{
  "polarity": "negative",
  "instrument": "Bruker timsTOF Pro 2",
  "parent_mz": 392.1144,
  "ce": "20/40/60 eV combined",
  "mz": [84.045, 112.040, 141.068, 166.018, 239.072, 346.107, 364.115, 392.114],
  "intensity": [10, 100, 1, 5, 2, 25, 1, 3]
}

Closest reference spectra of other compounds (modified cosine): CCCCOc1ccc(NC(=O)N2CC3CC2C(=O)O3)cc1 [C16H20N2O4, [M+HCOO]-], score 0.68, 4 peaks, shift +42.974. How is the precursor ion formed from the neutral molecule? [M+HCOO]-. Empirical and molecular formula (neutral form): C16H18ClN5O2. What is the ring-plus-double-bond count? 10. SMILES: CNC(=O)C1CC(=O)N(C2CN(c3nc(C)c(C#N)cc3Cl)C2)C1. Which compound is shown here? 1-[1-(3-chloro-5-cyano-6-methylpyridin-2-yl)azetidin-3-yl]-N-methyl-5-oxopyrrolidine-3-carboxamide.
